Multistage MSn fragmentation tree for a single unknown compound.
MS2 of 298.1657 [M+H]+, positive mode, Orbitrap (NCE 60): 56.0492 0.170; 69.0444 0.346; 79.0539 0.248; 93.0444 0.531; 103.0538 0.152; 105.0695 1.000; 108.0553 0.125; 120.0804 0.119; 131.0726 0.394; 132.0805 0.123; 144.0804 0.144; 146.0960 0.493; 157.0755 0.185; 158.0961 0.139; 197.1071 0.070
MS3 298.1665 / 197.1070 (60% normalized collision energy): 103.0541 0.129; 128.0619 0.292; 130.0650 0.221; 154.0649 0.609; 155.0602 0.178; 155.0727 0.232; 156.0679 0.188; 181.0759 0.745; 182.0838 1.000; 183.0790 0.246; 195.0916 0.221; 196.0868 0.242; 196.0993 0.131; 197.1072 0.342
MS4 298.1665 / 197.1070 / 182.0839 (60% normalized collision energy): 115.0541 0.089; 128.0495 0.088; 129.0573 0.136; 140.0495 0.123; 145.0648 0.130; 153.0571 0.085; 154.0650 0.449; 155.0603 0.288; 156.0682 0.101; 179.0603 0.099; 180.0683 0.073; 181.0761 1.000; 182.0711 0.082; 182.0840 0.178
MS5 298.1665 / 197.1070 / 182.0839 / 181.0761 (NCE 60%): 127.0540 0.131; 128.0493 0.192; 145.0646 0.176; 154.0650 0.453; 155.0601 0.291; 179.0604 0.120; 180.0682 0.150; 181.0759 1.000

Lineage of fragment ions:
C16H20N5O+, minus C3H7N3O gives C13H13N2+, minus CH3 gives C12H10N2+, minus H gives C12H9N2+
{"formula": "C16H19N5O", "smiles": "Cc1ccc(C)c(-n2ncc(NCc3noc(C)n3)c2C)c1"}
